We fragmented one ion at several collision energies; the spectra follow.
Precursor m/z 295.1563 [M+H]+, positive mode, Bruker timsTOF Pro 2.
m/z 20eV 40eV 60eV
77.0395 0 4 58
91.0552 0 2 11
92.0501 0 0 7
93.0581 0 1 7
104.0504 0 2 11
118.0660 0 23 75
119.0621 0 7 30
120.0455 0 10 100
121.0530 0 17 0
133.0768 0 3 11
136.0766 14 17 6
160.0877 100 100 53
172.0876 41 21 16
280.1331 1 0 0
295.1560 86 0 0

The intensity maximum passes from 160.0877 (C9H10N3+) at low energy to 120.0455 (C7H6NO+) at high energy.
formula: C17H18N4O
smiles: COc1ccccc1NCc1nnc(-c2ccccc2)n1C
